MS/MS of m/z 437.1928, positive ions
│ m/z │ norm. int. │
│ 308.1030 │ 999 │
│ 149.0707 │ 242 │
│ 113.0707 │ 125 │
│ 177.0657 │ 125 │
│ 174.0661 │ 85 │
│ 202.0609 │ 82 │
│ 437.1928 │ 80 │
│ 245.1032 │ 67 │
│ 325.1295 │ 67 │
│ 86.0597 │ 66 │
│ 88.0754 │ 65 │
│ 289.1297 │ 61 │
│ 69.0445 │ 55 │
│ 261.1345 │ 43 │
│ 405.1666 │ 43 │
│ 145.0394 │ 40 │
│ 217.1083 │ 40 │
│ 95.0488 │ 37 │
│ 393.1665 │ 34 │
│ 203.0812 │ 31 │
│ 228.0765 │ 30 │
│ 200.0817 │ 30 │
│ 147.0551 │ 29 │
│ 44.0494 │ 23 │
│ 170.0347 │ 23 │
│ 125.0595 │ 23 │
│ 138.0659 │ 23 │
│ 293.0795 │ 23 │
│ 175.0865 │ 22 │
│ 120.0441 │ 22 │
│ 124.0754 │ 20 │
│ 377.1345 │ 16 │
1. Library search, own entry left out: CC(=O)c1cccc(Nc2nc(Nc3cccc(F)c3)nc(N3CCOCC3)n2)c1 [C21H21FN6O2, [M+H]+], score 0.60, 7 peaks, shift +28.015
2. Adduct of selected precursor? [M+H]+
3. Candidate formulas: C22H24N6O4 (-0.9 ppm), C16H29ClF4N4O3 (-2.1 ppm), C17H33ClF3N2O3P (-3.3 ppm), C30H25FO2 (+3.8 ppm); 93 CHNOPSFCl formulas within 5 ppm
4. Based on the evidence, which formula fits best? C22H24N6O4
5. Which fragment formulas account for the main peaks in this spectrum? 405.1666 C21H21N6O3+; 393.1665 C20H21N6O3+; 95.0488 C6H7O+; 88.0754 C4H10NO+; 86.0597 C4H8NO+
6. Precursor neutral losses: CH4O (methanol) to 405.1666
7. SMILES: COC(=O)c1ccc(Nc2nc(Nc3cccc(OC)c3)nc(N3CCOCC3)n2)cc1
8. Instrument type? Orbitrap ID-X
9. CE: 60% (normalized)
